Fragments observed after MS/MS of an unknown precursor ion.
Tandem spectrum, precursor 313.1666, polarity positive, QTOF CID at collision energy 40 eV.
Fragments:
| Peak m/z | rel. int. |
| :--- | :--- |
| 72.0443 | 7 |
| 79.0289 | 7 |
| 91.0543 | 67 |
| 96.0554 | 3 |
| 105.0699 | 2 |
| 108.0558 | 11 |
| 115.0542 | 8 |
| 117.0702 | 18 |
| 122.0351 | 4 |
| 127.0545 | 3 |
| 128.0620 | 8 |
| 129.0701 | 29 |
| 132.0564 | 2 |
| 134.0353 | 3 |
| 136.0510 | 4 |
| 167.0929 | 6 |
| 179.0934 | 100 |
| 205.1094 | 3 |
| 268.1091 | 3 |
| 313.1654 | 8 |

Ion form [M+H]+; neutral M computed as 313.1666 - 1.0073 = 312.1593.
Of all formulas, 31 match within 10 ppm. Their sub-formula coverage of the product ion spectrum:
C14H21FN4O3 -1.4 ppm, 99%
C17H20N4O2 +2.2 ppm, 100%
C10H17FN10O +7.2 ppm, 100%
Rather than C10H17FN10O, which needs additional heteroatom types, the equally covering C17H20N4O2 is selected (+2.2 ppm, RDBE 10).
With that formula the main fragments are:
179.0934 C8H11N4O+, loss of C9H10O
129.0701 C10H9+, loss of C7H12N4O2
128.0620 C10H8+, loss of C7H13N4O2
117.0702 C9H9+, loss of C8H12N4O2
115.0542 C9H7+, loss of C8H14N4O2
108.0558 C5H6N3+, loss of C12H15NO2
91.0543 C7H7+, loss of C10H14N4O2
79.0289 C4H3N2+, loss of C13H18N2O2
72.0443 C3H6NO+, loss of C14H15N3O
Matched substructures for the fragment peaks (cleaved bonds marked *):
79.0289 *c1ccc(*)nn1
72.0443 *C(=O)NCC
All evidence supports C17H20N4O2 with the connectivity CCNC(=O)c1ccc(N2CC(CO)(c3ccccc3)C2)nn1.
